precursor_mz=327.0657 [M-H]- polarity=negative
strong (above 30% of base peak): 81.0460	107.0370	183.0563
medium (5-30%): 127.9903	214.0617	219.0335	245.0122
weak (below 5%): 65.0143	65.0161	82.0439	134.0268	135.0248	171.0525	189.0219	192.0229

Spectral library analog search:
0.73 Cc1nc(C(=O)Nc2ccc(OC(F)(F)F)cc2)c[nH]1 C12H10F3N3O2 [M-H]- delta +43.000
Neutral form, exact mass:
328.0727
Predicted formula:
C16H13ClN4O2
Top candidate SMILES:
c1(NC(=O)c2cnn(C)c2)ccc(Oc2ccc(Cl)cn2)cc1
Instrument:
Bruker timsTOF Pro 2
Energy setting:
40 eV
Collision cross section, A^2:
185.2
